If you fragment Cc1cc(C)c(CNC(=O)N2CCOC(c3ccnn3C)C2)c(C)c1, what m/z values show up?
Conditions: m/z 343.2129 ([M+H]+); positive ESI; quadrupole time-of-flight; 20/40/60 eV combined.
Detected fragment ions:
DOMINANT: 223.119	133.102. INTERMEDIATE: 343.214	194.093	180.114	168.114	109.040	105.070. MINOR: 176.082	125.072	123.056	118.078	117.070	115.055	95.061	91.055.
